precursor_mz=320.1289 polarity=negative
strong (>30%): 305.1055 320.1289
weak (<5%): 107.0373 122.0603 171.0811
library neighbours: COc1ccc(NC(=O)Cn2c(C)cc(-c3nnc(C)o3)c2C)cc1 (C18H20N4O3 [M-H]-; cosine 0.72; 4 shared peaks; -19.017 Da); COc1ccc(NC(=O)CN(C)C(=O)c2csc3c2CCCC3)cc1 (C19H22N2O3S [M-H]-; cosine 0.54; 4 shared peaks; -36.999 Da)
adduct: [M-H]-
formula: C20H19NO3
fragments: 305.1055 C19H15NO3-; 171.0811 C12H11O-
groups: amide, methoxy, benzene ring, furan
smiles: CCc1oc(-c2ccccc2)cc1C(=O)Nc1ccc(OC)cc1
instrument: Orbitrap ID-X
collision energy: 20% (normalized)
